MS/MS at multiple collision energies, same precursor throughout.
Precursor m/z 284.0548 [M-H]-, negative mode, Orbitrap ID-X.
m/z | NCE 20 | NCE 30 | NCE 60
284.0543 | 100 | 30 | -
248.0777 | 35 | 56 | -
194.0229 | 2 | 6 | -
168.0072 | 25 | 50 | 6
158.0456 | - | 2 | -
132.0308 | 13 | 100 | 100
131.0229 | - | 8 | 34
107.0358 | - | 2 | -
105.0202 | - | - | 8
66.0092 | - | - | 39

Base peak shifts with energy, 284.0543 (C10H11ClN5O3-) first, then 132.0308 (C5H2N5-) at the top of the ramp.
FRAGMENTS: 248.0777 C10H10N5O3-; 168.0072 C5H3ClN5-; 132.0308 C5H2N5-; 131.0229 C5HN5-
FORMULA: C10H12ClN5O3
SMILES: n1(C2CC(O)C(CO)O2)cnc2c(N)nc(Cl)nc21
NAME: Cladribine
